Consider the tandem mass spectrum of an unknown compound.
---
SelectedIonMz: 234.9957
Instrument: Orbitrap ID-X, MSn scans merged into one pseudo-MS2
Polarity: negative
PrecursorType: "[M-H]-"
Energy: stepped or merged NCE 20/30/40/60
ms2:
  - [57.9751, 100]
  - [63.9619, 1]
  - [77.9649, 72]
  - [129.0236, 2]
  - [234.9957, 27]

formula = C5H8N4O3S2
class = Organoheterocyclic compounds > Azoles > Thiadiazoles
smiles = CC(=O)N=c1sc(S(N)(=O)=O)nn1C
name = methazolamide
